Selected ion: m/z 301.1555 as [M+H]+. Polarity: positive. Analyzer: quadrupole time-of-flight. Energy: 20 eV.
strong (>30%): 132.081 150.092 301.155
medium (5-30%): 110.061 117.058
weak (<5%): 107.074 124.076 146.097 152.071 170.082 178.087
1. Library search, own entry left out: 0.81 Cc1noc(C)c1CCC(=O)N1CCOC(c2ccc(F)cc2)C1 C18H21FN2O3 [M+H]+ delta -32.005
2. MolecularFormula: C17H20N2O3
3. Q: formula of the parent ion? C17H21N2O3+
4. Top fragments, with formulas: 150.092 C9H12NO+; 132.081 C9H10N+; 110.061 C6H8NO+
5. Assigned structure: Cc1noc(C)c1CCC(=O)N1CCOCc2ccccc21
6. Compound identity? 3-(3,5-dimethyl-1,2-oxazol-4-yl)-1-(1,2,3,5-tetrahydro-4,1-benzoxazepin-1-yl)propan-1-one
